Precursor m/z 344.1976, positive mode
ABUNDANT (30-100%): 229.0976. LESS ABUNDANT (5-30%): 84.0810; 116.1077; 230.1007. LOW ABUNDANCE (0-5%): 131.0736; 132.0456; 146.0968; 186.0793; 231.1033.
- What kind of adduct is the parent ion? [M+H]+
- What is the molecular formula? C19H25N3O3
- What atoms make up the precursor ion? C19H26N3O3+
- Assigned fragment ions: 229.0976 C13H13N2O2+, 116.1077 C6H14NO+, 84.0810 C5H10N+
- Give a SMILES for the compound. COC1CCN(C(=O)c2nn(-c3ccc(C(C)C)cc3)cc2O)CC1
- Identity: 3-(4-methoxypiperidine-1-carbonyl)-1-[4-(propan-2-yl)phenyl]-1H-pyrazol-4-ol
- MS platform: Bruker timsTOF Pro 2
- Which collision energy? 40 eV
- Collision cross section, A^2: 190.6
